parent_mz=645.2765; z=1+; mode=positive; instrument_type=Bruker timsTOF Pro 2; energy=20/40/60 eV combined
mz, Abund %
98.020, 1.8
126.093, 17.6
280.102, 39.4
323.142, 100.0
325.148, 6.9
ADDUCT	[2M+H]+
FORMULA	C16H22N2O3S
FRAGMENTS	323.142 C16H23N2O3S+; 280.102 C14H18NO3S+; 126.093 C7H12NO+
RDBE	7
SMILES	CC1NCCCC1C(=O)NCc1ccc2c(c1)CCS2(=O)=O
